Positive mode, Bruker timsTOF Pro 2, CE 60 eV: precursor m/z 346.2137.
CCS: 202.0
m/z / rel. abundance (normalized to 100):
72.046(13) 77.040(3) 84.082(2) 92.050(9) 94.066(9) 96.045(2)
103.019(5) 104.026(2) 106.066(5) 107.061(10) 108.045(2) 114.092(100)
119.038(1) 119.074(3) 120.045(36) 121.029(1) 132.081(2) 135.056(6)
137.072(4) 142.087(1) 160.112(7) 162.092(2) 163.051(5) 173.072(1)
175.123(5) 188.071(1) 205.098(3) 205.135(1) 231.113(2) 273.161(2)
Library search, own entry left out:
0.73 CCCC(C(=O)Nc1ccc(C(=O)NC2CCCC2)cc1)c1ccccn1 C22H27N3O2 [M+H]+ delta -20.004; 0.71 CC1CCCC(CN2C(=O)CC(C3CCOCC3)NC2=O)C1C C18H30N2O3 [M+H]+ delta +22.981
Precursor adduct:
[M+H]+
Formulas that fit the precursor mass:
C11H29ClFN7O2 (+2.6 ppm), C19H27N3O3 (+3.4 ppm), C9H25F2N9O3 (+4.6 ppm), C12H24FN9O2 (+7.9 ppm); 26 CHNOPSFCl formulas within 10 ppm
Formula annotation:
C19H27N3O3
Putative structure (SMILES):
c1cc(NC(=O)CCCC(=O)NCC)ccc1C(=O)NC1CCCC1
